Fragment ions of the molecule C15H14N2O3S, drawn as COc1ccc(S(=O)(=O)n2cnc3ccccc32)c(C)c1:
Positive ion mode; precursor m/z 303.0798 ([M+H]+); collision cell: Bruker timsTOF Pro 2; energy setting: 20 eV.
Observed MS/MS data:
**Low abundance (below 5%)** 187.0217
**Less abundant (5-30%)** 137.0602; 303.0809 [C15H15N2O3S+]
**Abundant (above 30% of base peak)** 185.0274 [C8H9O3S+]; 121.0651 [C8H9O+]
Ion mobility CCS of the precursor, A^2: 163.6
